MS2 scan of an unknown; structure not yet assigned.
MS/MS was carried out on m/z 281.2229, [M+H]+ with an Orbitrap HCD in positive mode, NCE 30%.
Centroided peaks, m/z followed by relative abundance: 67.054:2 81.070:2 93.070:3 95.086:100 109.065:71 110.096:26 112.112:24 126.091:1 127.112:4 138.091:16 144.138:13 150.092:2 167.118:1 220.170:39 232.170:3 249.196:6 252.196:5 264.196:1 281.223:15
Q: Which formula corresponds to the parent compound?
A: C16H28N2O2
Q: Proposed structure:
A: O=C(NCC1CCC(OC)CC1)C1NCC12CCCC2
